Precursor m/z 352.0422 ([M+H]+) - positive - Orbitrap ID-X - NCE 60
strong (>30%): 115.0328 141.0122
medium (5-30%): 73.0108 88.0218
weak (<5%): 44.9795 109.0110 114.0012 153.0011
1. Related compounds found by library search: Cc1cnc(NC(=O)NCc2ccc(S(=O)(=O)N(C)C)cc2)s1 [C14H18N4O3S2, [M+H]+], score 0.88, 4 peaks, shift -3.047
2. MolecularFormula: C14H13N3O4S2
3. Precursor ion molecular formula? C14H14N3O4S2+
4. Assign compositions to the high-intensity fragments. 141.0122 C5H5N2OS+, 115.0328 C4H7N2S+
5. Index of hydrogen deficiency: 10
6. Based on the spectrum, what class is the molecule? Benzothiazines
7. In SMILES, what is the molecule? C1(O)=C(C(=O)Nc2ncc(C)s2)N(C)S(=O)(=O)c2ccccc21
8. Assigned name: meloxicam
